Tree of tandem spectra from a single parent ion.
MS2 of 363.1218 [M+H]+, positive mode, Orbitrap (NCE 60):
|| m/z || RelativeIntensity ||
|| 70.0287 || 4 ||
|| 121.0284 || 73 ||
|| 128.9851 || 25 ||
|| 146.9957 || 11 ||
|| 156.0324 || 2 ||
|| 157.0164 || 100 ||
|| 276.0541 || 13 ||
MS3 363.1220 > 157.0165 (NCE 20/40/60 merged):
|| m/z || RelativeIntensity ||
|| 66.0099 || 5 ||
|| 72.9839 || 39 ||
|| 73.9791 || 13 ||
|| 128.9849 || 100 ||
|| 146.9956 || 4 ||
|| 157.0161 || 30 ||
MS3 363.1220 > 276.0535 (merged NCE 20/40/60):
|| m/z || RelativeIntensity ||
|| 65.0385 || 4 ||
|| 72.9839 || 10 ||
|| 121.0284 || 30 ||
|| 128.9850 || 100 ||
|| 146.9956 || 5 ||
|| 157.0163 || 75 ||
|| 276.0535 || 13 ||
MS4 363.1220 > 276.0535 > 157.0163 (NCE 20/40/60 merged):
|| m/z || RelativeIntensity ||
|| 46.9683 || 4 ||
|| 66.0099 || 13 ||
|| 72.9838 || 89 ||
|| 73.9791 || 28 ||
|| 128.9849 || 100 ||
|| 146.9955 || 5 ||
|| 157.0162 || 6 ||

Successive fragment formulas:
C17H20ClN4O3+ -(C11H14N2O2)-> C6H6ClN2O+
C17H20ClN4O3+ -(C4H9NO)-> C13H11ClN3O2+ -(C7H5NO)-> C6H6ClN2O+
{"formula": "C17H19ClN4O3", "smiles": "CCn1ncc(Cl)c1C(=O)Nc1ccc(C(=O)N2CCOCC2)cc1"}
